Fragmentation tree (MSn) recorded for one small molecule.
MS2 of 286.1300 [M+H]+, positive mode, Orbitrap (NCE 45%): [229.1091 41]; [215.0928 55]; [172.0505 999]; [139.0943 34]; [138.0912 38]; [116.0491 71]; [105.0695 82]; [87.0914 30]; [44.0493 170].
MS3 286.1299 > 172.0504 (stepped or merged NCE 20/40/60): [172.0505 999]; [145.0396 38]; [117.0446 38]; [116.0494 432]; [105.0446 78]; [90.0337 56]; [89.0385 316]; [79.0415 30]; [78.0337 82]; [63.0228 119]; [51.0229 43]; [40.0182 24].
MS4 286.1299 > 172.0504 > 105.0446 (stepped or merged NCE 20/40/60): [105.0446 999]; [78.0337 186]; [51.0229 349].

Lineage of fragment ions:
C14H16N5O2+ -(C5H10N2O)-> C9H6N3O+ -(C3HNO)-> C6H5N2+
Formula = C14H15N5O2
Smiles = O=C1CN(C(=O)c2cn[nH]c2-c2ccncc2)CCCN1
